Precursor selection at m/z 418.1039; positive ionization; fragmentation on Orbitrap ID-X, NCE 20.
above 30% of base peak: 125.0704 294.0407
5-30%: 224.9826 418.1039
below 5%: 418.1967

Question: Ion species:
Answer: [M+H]+
Question: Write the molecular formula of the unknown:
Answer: C17H18F3N3O4S
Question: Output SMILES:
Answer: Cc1cc(C)nc(OC2CCN(S(=O)(=O)c3ccc(OC(F)(F)F)cc3)C2)n1
